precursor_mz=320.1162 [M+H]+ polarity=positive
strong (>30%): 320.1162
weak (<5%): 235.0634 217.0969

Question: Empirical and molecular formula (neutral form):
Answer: C16H18ClN3O2
Question: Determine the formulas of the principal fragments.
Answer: 235.0634 C12H12ClN2O+
Question: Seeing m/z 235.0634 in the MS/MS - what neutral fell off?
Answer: C4H7NO
Question: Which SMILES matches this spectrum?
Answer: COc1ccc2ncc(Cl)c(N(C)CC(=O)NC3CC3)c2c1
Question: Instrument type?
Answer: Orbitrap ID-X
Question: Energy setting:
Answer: NCE 20%
